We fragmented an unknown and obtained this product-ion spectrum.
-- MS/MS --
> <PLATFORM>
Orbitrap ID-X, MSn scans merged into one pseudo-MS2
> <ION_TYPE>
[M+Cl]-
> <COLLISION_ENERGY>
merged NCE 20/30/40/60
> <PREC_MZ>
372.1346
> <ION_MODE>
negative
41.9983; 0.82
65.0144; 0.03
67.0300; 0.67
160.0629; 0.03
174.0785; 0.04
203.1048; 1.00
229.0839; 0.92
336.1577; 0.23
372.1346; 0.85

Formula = C17H19N7O
Smiles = N(CCNc1ccc(-n2cccn2)nn1)C(=O)Nc1ccc(C)cc1
